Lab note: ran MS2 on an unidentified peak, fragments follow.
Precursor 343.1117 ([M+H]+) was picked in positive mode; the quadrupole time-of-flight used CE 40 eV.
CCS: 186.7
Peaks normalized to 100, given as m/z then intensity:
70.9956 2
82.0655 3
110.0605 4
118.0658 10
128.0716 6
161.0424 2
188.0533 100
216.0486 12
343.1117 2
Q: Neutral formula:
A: C18H18N2O3S
Q: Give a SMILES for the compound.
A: Cc1ccc(-c2nc(CC(=O)N3CC4C(C3)C4C(=O)O)cs2)cc1
